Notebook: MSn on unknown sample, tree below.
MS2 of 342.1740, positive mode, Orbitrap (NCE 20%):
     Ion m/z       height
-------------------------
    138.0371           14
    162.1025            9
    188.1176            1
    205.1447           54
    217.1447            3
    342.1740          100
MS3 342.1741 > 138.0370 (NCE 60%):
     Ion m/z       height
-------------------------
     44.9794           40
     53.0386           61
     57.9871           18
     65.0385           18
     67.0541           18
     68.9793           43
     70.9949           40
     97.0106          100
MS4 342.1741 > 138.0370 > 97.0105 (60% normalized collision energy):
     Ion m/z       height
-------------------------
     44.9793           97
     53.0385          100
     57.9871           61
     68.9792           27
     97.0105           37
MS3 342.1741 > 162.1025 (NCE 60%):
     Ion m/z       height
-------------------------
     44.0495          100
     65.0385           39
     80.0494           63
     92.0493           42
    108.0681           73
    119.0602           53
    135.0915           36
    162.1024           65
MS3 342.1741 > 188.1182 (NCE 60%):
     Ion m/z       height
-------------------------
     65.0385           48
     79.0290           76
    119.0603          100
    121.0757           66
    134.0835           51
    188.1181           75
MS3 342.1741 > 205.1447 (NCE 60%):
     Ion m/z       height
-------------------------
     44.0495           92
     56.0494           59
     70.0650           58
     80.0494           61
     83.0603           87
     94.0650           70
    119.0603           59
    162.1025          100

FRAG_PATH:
C18H24N5S+ -(C11H16N4)-> C7H8NS+ -(C2H3N)-> C5H5S+
C18H24N5S+ -(C9H12N2S)-> C9H12N3+
C18H24N5S+ -(C7H10N2S)-> C11H14N3+
C18H24N5S+ -(C7H7NS)-> C11H17N4+
Adduct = [M+H]+
Formula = C18H23N5S
Smiles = C1CC1c1ccc(N2CCN(Cc3nc4c(s3)CCC4)CC2)nn1
